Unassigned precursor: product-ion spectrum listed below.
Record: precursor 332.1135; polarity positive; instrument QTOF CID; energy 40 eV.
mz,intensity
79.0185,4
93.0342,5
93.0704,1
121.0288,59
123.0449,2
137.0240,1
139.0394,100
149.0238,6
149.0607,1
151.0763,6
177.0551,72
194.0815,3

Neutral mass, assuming [M+H]+: 332.1135 - 1.0073 = 331.1062 Da.
The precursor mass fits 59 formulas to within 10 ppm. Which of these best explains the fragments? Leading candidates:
C10H17N7O4S -0.1 ppm, 100%
C14H18FNO7 -1.5 ppm, 100%
C17H17NO6 +1.9 ppm, 100%
C18H13N5O2 -2.1 ppm, 100%
The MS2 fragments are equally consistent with C17H17NO6 and with C18H13N5O2; C17H17NO6 is the formula (+1.9 ppm, RDBE 10).
Peak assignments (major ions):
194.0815 C10H12NO3+, loss of C7H6O3
177.0551 C10H9O3+, loss of C7H9NO3
151.0763 C9H11O2+, loss of C8H7NO4
149.0238 C8H5O3+, loss of C9H13NO3
139.0394 C7H7O3+, loss of C10H11NO3
121.0288 C7H5O2+, loss of C10H13NO4
93.0342 C6H5O+, loss of C11H13NO5
79.0185 C5H3O+, loss of C12H15NO5
Portions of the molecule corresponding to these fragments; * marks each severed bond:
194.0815 *NC(=O)c1ccc2c(c1)OCCCO2
177.0551 *C(=O)c1ccc2c(c1)OCCCO2
151.0763 *c1ccc2c(c1)OCCCO2
139.0394 *Cc1cc(C(=O)O)c(C)o1
Matched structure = 5-{[(3,4-dihydro-2H-1,5-benzodioxepin-7-yl)formamido]methyl}-2-methylfuran-3-carboxylic acid, C17H17NO6, c1(C(=O)NCc2cc(C(=O)O)c(C)o2)ccc2c(c1)OCCCO2
